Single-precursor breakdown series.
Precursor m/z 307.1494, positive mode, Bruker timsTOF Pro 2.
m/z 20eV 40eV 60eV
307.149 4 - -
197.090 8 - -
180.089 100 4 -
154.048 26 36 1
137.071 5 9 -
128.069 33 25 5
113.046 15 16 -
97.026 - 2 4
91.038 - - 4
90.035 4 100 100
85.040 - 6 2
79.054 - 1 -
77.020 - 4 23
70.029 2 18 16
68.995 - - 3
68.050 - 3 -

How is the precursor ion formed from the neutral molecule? [M+H]+. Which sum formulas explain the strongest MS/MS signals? 180.089 C7H10N5O+; 154.048 C5H7F3NO+; 128.069 C4H9F3N+; 77.020 C3H3F2+; 70.029 C3H4NO+. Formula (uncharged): C11H17F3N6O. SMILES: CC(NC(=O)N(C)CCC(F)(F)F)c1nnnn1C1CC1.
